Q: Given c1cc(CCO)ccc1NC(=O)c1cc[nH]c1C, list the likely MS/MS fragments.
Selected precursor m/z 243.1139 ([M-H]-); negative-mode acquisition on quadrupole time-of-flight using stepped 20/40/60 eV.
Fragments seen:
80.051: I = 1000, 106.066: I = 49, 118.065: I = 131, 134.061: I = 33, 136.076: I = 478, 243.114: I = 382
